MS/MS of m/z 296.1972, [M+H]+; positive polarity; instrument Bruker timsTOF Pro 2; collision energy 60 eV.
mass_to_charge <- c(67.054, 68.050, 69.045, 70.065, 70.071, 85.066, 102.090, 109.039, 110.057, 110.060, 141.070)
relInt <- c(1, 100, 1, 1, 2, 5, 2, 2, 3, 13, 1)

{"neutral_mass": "295.1896", "precursor_ion": "C15H26N3O3+", "formula": "C15H25N3O3", "smiles": "Cc1noc(C)c1CN(C)C(C)C(=O)NCC1CCCO1"}
